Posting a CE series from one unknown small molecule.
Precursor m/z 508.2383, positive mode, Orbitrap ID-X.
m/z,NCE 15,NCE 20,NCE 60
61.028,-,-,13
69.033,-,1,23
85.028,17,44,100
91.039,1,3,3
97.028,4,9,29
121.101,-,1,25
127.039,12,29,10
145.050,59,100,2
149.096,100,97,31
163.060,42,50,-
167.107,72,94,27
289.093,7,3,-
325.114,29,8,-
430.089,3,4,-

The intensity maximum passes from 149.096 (C10H13O+) at low energy to 85.028 (C4H5O2+) at high energy.
Note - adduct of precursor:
[M+NH4]+
Label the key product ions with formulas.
325.114 C12H21O10+, 167.107 C10H15O2+, 163.060 C6H11O5+, 149.096 C10H13O+, 145.050 C6H9O4+, 127.039 C6H7O3+, 121.101 C9H13+, 97.028 C5H5O2+
What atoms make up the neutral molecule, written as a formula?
C22H34O12
Metabolite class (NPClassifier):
Terpenoids > Monoterpenoids
Which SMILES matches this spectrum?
CC1=C(C(=O)OC2OC(COC3OC(CO)C(O)C(O)C3O)C(O)C(O)C2O)C(C)(C)CC=C1
Identity:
jasminoside R
